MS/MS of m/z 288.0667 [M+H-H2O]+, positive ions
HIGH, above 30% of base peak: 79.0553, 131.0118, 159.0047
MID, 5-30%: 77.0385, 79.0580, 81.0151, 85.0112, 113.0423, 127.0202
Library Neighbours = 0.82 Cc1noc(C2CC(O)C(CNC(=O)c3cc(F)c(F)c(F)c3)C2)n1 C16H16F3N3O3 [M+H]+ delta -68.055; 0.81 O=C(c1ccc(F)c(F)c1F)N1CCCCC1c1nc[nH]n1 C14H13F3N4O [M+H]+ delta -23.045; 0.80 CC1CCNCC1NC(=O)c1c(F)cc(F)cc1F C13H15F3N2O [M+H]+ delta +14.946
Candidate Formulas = C13H14F3NO2S (+0.8 ppm), C12H13F2NO6 (-3.6 ppm), C6H11F4N7OS (+5.9 ppm); 57 CHNOPSFCl formulas within 10 ppm
Formula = C13H14F3NO2S
Fragments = 159.0047 C7H2F3O+; 131.0118 C6H2F3+; 113.0423 C6H9S+
Rdbe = 6
Groups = amide, alcohol, thioether, benzene ring, aryl fluoride
Smiles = O=C(NCC1(O)CCSCC1)c1c(F)ccc(F)c1F
Instrument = Bruker timsTOF Pro 2
Collision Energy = 60 eV
Ccs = 162.4
